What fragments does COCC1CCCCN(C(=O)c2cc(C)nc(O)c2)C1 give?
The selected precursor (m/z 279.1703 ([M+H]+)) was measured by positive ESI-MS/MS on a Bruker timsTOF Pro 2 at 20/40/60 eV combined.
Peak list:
80.050 6
92.050 2
108.045 53
110.060 3
110.097 4
122.061 4
136.040 84
165.067 7
177.067 61
247.145 100
279.171 86
